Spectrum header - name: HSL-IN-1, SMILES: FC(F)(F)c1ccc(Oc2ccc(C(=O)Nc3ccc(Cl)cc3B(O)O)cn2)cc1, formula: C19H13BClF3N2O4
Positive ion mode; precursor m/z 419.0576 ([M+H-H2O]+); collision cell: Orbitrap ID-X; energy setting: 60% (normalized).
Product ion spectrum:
129.0102 (433), 139.0058 (268), 145.0260 (213, C7H4F3+), 172.0370 (850), 173.0172 (424), 173.0327 (225), 185.0645 (274), 204.0213 (234), 220.0336 (999), 238.0477 (694, C12H7F3NO+), 248.0285 (611), 257.0289 (209)
